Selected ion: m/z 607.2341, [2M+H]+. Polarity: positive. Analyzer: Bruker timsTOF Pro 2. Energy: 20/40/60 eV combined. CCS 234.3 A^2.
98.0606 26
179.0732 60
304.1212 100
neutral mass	303.1132
formula	C14H14FN5O2
fragments	179.0732 C8H8FN4+; 98.0606 C5H8NO+
smiles	O=C1CCCC(C(=O)Nc2ccc(-c3nc[nH]n3)cc2F)N1
